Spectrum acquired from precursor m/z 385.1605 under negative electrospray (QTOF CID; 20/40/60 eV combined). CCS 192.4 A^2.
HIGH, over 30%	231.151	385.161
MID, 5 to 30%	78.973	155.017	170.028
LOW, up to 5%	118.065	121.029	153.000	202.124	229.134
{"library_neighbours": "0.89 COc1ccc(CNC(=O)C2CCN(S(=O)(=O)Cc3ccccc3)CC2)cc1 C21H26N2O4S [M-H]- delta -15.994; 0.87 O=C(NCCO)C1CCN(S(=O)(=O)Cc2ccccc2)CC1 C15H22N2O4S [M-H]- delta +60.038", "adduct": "[M-H]-", "formula": "C21H26N2O3S", "groups": "amide, sulfonamide, benzene ring, piperidine", "smiles": "Cc1ccc(CNC(=O)C2CCN(S(=O)(=O)Cc3ccccc3)CC2)cc1"}
